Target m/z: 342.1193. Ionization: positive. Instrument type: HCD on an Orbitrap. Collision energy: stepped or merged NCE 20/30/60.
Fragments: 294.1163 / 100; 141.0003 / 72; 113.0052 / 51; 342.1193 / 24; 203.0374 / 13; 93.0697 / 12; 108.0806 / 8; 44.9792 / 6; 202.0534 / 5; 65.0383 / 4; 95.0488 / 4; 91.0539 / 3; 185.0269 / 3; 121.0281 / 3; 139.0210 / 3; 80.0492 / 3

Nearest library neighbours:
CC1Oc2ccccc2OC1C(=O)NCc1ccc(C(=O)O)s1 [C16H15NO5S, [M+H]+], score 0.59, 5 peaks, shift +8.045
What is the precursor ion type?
[M+H]+
What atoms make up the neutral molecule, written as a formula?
C16H23NO3S2
Which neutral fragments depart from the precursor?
CH4S (methanethiol) to 294.1163
Q: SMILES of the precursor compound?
CCOc1ccccc1S(=O)(=O)N1C2CCC1CC(SC)C2
